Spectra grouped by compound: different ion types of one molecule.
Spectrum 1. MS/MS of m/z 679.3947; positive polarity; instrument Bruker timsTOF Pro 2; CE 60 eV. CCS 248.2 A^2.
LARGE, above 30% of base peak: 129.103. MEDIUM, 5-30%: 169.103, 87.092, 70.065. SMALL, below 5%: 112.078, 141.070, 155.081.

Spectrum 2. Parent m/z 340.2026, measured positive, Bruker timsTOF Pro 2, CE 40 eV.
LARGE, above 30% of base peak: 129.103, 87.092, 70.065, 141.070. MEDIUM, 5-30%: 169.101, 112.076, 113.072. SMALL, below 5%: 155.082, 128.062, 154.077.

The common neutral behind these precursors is 339.1937 from 679.3947 as [2M+H]+, 339.1953 from 340.2026 as [M+H]+.
1. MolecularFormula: C20H25N3O2
2. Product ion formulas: from the [2M+H]+ precursor, 169.103 C13H13+, 129.103 C6H13N2O+, 87.092 C4H11N2+, 70.065 C4H8N+
3. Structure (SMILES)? CC(=O)N1CCC(NC(=O)NC(C)Cc2ccc3ccccc3c2)C1
